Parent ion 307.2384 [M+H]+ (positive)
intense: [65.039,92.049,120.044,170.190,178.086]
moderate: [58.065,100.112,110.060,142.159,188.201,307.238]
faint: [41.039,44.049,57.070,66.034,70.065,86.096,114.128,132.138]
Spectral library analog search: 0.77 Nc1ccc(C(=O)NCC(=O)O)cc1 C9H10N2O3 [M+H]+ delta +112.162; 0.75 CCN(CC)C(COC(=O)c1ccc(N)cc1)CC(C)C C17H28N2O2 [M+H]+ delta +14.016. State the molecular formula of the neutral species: C18H30N2O2. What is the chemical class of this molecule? Benzene and substituted derivatives / Benzoic acids and derivatives. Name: butacaine. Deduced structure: CCCCN(CCCC)CCCOC(=O)c1ccc(N)cc1. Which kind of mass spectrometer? Orbitrap ID-X, MSn scans merged into one pseudo-MS2. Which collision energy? NCE 20/30/40/60 merged.
